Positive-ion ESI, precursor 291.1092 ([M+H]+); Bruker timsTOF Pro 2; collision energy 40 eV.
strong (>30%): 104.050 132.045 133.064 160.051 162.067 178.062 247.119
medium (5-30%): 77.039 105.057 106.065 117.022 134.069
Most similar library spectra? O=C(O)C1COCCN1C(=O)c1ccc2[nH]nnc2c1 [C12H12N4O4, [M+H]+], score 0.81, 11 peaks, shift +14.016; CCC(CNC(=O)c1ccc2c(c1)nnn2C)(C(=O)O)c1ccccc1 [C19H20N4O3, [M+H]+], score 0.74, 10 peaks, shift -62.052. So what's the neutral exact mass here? 290.1015. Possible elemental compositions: C13H20ClFN2S (-0.2 ppm), C13H14N4O4 (+1.4 ppm), C13H22O3S2 (+3.1 ppm), C10H21ClF2N2OS (-4.1 ppm), C10H20F2O5S (+6.8 ppm); 36 CHNOPSFCl formulas within 10 ppm. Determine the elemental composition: C13H14N4O4. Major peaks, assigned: 247.119 C12H15N4O2+; 162.067 C8H8N3O+; 160.051 C8H6N3O+. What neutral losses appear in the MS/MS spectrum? CO2 (carbon dioxide) to 247.119. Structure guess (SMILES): c12cc(C(=O)N3CCOCC3C(=O)O)ccc1n(C)nn2.
